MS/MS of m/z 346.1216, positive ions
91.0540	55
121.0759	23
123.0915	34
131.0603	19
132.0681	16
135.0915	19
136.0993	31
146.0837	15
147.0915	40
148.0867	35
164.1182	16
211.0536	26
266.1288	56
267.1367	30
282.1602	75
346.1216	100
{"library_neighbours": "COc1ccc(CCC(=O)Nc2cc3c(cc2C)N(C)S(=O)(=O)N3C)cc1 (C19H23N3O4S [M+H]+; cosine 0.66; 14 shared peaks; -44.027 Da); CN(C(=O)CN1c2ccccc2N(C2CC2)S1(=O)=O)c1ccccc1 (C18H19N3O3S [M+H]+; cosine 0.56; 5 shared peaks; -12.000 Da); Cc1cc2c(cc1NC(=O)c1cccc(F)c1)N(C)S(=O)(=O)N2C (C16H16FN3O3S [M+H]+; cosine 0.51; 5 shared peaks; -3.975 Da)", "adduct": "[M+H]+", "formula": "C17H19N3O3S", "groups": "amide, aniline nitrogen, sulfonamide, benzene ring", "smiles": "Cc1cc2c(cc1NC(=O)Cc1ccccc1)N(C)S(=O)(=O)N2C", "instrument": "Orbitrap ID-X, MSn scans merged into one pseudo-MS2", "collision_energy": "stepped or merged NCE 20/30/40/60"}
